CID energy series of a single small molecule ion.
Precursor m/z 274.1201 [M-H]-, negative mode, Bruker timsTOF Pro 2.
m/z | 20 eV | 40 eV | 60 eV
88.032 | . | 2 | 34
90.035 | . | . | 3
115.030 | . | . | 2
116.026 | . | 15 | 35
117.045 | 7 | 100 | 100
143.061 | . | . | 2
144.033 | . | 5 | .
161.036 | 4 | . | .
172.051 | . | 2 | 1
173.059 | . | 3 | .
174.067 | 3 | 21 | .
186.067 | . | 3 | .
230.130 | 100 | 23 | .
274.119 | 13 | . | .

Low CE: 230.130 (C13H16N3O-) most intense. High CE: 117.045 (C7H5N2-) most intense.
- Base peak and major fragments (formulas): 230.130 C13H16N3O-; 174.067 C9H8N3O-; 117.045 C7H5N2-
- Molecular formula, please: C14H17N3O3
- Output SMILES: CCC(C)N(CC(=O)O)C(=O)c1n[nH]c2ccccc12
